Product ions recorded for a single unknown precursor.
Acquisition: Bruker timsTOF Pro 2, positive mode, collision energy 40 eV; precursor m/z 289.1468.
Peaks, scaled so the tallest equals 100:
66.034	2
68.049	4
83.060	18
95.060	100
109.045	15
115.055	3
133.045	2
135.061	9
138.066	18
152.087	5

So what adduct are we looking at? [M+H]+
Empirical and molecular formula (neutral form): C15H17FN4O
Annotation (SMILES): c1ccc(C2CC2NC(=O)NCc2c[nH]nc2C)cc1F
Name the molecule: 3-[(1R,2S)-2-(3-fluorophenyl)cyclopropyl]-1-[(3-methyl-1H-pyrazol-4-yl)methyl]urea
